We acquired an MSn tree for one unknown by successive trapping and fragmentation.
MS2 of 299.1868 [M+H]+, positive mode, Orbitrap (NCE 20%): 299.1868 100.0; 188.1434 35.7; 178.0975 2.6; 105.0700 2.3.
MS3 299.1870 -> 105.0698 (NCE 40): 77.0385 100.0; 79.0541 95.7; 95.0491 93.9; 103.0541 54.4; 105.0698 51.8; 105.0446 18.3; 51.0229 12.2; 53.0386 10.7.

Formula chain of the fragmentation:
C17H23N4O+ -(C9H14N4O)-> C8H9+
formula	C17H22N4O
smiles	O=C(NC1CCN(CCc2ccccc2)CC1)c1ccn[nH]1
